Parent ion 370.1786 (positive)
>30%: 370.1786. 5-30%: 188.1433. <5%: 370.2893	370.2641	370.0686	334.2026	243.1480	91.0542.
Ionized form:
[M+H]+
Neutral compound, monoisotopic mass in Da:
369.1720
Candidate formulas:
C18H28FN3S2 (+1.2 ppm), C15H29F2N3OS2 (-1.9 ppm), C20H24ClN5 (-1.9 ppm), C21H19N7 (+3.1 ppm), C17H25ClFN5O (-5.0 ppm); 33 CHNOPSFCl formulas within 5 ppm
Composition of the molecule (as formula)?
C20H24ClN5
Putative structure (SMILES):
CC1CCN(Cc2ccccc2)CC1N(C)c1nc(Cl)nc2[nH]ccc12
What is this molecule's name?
N-((3S,4S)-1-benzyl-4-methylpiperidin-3-yl)-2-chloro-N-methyl-7H-pyrrolo[2,3-d]pyrimidin-4-amine
Instrument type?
Orbitrap ID-X
CE:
20% (normalized)
